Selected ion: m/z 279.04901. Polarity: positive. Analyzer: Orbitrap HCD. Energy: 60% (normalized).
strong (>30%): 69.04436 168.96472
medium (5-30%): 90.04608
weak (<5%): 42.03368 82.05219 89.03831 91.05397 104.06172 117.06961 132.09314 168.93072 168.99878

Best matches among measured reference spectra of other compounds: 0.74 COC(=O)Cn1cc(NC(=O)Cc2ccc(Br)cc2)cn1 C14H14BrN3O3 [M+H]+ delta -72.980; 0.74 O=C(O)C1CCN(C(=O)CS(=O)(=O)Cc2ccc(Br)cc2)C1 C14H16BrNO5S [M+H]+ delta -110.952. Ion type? [M+H]+. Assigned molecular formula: C13H15BrN2. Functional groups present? benzene ring, imidazole, aryl bromide. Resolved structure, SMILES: Brc1ccc(CCCCn2ccnc2)cc1. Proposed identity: Heme Oxygenase-1-IN-1.
